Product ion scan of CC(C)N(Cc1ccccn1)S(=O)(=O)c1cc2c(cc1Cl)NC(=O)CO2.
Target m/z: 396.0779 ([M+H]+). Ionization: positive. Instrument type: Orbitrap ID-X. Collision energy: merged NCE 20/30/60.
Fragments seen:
         M/Z    Intensity   assignment
--------------------------------------
     65.0385           13
     80.0493            3       C5H6N+
     92.0494           16       C6H6N+
     93.0572           13       C6H7N+
     98.9995            3      C5H4Cl+
    107.0603           18      C6H7N2+
    109.0759            7      C6H9N2+
    110.0599           84
    126.0105            2     C6H5ClN+
    158.0003            3
    170.0004            9   C7H5ClNO2+
    171.0223          100   C6H7N2O2S+
    182.0005           16   C8H5ClNO2+
    197.9952            6
    200.0109            9
    213.0693            3  C9H13N2O2S+
    336.0201            2 C14H11ClN3O3S+
    354.0306           51 C14H13ClN3O4S+
    396.0779           29 C17H19ClN3O4S+
